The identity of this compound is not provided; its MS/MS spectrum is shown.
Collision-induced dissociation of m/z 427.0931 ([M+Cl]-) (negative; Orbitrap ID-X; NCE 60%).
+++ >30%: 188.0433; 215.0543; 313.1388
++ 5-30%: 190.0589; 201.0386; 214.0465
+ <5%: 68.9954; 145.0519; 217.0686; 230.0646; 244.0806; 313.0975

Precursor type [M+Cl]-; M(neutral) = 427.0931 - 34.9694 = 392.1237 Da.
Accurate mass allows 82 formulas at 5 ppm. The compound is C14H19F3N6O2S (-1.4 ppm, 7 rings plus double bonds).
How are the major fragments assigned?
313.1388 C13H16F3N6-, loss of CH3ClO2S
68.9954 CF3-, loss of C13H19ClN6O2S
Structural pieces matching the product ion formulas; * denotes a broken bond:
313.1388 *N1CCCC1CNc1nn2c(C(F)(F)F)nnc2c(C)c1C
68.9954 *C(F)(F)F
These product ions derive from FC(F)(F)c1nnc2c(C)c(C)c(NCC3CCCN3S(C)(=O)=O)nn12, molecular formula C14H19F3N6O2S.
Isomeric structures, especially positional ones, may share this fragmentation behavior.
